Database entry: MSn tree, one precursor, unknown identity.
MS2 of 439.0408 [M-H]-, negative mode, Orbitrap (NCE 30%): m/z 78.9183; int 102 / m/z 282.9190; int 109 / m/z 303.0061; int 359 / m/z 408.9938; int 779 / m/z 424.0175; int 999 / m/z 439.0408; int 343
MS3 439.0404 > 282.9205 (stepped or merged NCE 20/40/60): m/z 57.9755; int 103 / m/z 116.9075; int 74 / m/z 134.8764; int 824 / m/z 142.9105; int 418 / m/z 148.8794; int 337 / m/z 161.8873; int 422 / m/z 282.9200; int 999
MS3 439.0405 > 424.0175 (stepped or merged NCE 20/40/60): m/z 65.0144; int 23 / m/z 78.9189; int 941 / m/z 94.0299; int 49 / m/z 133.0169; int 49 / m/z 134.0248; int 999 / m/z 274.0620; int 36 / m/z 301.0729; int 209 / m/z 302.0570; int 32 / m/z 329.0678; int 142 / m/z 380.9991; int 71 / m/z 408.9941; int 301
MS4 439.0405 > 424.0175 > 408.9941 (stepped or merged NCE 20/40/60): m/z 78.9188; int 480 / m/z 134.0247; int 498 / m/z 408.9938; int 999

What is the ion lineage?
C20H16BrN4O3- -(CH3)-> C19H13BrN4O3- -(CH3)-> C18H10BrN4O3-
1. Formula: C20H17BrN4O3
2. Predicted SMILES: COc1ccc(Nc2c(-c3ccccc3O)nc3cnc(Br)cn23)cc1OC
